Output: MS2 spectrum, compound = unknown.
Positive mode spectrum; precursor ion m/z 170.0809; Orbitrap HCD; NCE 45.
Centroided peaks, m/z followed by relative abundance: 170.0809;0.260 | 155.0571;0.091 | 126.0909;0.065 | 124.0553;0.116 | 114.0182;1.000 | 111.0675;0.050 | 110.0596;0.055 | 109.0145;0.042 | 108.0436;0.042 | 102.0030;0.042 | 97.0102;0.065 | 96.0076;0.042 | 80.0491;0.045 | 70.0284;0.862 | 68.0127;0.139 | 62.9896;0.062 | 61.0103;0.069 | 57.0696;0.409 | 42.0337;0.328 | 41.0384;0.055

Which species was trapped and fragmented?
[M+H]+
Best-fit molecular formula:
C8H11NO3
Best-matching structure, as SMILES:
CC(C)(C)c1ocnc1C(=O)O
